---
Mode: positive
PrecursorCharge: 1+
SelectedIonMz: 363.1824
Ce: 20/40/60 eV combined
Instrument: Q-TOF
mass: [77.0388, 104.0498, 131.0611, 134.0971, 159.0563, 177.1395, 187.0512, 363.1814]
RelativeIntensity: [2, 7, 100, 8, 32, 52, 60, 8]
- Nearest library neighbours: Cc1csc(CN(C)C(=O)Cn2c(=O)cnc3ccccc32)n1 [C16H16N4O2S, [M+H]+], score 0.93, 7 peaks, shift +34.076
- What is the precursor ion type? [M+H]+
- Which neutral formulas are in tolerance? C21H22N4O2 (+2.3 ppm), C15H29F3O4S (+3.5 ppm), C18H28F2O3S (+6.6 ppm), C12H29F2N4O2PS (+9.5 ppm); 66 CHNOPSFCl formulas within 10 ppm
- Candidate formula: C21H22N4O2
- Hydrogen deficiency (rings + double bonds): 13
- Contained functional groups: amide, aniline nitrogen, benzene ring, piperazine
- Propose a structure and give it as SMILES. Cc1cccc(N2CCN(C(=O)Cn3c(=O)cnc4ccccc43)CC2)c1
